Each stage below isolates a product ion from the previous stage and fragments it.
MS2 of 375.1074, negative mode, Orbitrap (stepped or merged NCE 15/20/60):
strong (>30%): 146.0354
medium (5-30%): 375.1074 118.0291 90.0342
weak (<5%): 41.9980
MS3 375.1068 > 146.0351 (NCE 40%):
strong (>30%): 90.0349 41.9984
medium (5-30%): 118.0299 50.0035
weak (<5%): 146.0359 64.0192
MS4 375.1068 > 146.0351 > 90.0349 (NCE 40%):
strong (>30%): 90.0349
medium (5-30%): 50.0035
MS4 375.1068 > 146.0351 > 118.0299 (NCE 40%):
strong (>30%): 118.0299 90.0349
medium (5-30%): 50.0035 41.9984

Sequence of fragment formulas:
C18H14F3N4O2- -(C11H9N4O2)-> C7H5F3-
adduct: [M-H]-
formula: C18H15F3N4O2
smiles: O=C(CCCn1nnc2ccccc2c1=O)Nc1ccc(C(F)(F)F)cc1
